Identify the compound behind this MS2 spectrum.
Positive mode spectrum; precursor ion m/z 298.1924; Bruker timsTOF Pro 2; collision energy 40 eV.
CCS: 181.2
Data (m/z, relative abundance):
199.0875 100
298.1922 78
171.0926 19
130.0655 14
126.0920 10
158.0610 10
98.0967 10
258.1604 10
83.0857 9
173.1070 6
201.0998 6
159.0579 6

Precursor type [M+H]+; M(neutral) = 298.1924 - 1.0073 = 297.1851 Da.
Note: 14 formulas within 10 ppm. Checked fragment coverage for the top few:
C10H25ClFN7 +2.4 ppm, 70%
C18H23N3O +3.4 ppm, 94%
C8H21F2N9O +4.7 ppm, 94%
C10H27N5O3S +5.6 ppm, 74%
C13H23F4N3 +7.8 ppm, 64%
Rather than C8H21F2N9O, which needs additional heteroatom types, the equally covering C18H23N3O is selected (+3.4 ppm, RDBE 9).
Formulas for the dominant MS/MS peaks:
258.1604 C15H20N3O+, loss of C3H4
199.0875 C12H11N2O+, loss of C6H13N
171.0926 C11H11N2+, loss of C7H13NO
158.0610 C10H8NO+, loss of C8H16N2
130.0655 C9H8N+, loss of C9H16N2O
126.0920 C7H12NO+, loss of C11H12N2
98.0967 C6H12N+, loss of C12H12N2O
Structure: Cc1cc(C)n(-c2ccc(C(=O)N3CCCCCC3)cc2)n1 (C18H23N3O).
